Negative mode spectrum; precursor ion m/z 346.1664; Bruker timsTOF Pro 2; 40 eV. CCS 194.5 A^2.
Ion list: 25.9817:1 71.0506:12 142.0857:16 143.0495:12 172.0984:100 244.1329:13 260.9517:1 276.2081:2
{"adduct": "[M-H]-", "neutral_mass": "347.1733", "precursor_ion": "C19H24NO5-", "fragments": "244.1329 C15H18NO2-; 172.0984 C8H14NO3-; 143.0495 C10H7O-; 142.0857 C7H12NO2-; 71.0506 C4H7O-", "formula": "C19H25NO5", "smiles": "O=C(O)CCN(C(=O)CC1OCCc2ccccc21)C1CCOCC1"}
